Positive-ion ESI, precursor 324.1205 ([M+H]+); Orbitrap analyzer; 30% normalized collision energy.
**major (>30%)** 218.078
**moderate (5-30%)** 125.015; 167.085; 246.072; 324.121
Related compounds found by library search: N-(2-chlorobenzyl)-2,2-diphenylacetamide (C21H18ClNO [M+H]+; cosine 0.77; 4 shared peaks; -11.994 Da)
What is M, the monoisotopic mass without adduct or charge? 323.1133
Formula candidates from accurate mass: C17H16F3NO2 (-0.3 ppm), C9H20F3N3O4S (+1.7 ppm), C14H17N3O6 (+4.6 ppm); 28 CHNOPSFCl formulas within 5 ppm
So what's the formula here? C17H16F3NO2
Rings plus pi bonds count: 9
Report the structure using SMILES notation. O=C(NCC(O)Cc1ccccc1)c1cccc(C(F)(F)F)c1
